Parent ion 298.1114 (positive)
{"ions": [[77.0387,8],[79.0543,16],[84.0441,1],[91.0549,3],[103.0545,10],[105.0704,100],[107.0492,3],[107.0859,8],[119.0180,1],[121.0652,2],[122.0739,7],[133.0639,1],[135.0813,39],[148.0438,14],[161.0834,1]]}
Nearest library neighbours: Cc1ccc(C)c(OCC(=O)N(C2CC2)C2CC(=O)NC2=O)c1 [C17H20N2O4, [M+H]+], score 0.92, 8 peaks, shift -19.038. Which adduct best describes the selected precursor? [M+H]+. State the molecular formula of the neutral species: C14H19NO4S. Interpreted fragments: 148.0438 C5H10NO2S+, 135.0813 C9H11O+, 122.0739 C8H10O+, 107.0859 C8H11+, 105.0704 C8H9+, 103.0545 C8H7+, 79.0543 C6H7+, 77.0387 C6H5+. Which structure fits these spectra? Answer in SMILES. C(Oc1ccc(C)cc1C)C(=O)NC1CCS(=O)(=O)C1. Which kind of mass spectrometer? Bruker timsTOF Pro 2. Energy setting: 40 eV. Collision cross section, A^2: 172.5.
